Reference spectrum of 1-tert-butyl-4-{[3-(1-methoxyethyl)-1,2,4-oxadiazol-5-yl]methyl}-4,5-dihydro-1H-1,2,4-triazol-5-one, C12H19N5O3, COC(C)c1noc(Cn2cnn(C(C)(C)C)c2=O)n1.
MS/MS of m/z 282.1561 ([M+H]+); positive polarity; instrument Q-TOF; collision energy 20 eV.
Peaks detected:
high [>30%]: [126.0305 226.0934]
mid [5-30%]: [98.0353 168.0523 282.1558]
low [<5%]: [101.0720 113.0717 141.0676]
Collision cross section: 166.9
